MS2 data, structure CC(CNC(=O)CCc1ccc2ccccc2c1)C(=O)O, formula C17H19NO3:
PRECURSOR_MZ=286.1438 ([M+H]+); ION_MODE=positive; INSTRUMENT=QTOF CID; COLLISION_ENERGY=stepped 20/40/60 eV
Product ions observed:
BIG PEAKS at m/z 141.0704 [C11H9+]; 183.0809 [C13H11O+].
MID-SIZE PEAKS at m/z 86.0609 [C4H8NO+]; 104.0714 [C4H10NO2+]; 115.0549; 155.0860 [C12H11+]; 268.1338 [C17H18NO2+].
SMALL PEAKS at m/z 127.0549 [C10H7+]; 153.0707 [C12H9+]; 154.0776 [C12H10+]; 212.1079 [C14H14NO+].
